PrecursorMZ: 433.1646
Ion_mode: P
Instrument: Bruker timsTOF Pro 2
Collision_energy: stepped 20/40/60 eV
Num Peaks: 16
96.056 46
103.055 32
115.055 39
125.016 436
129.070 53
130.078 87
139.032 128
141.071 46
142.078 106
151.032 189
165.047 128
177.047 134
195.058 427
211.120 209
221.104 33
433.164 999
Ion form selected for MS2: [M+H]+. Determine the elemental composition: C21H25ClN4O4. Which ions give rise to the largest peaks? 195.058 C11H12ClO+, 177.047 C11H10Cl+, 165.047 C10H10Cl+, 151.032 C9H8Cl+, 125.016 C7H6Cl+. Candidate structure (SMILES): O=C(Cn1ccc(NC(=O)C2(c3ccccc3Cl)CCOCC2)n1)N1CCOCC1.
